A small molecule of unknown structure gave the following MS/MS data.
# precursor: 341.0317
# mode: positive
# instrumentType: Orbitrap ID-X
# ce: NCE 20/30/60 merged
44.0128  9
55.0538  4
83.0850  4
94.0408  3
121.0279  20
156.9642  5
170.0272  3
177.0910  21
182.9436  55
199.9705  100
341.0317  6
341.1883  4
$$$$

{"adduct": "[M+H]+", "formula": "C14H17BrN2OS", "groups": "amide; benzene ring; aryl bromide", "smiles": "O=C(NC(=S)NC1CCCCC1)c1ccccc1Br"}
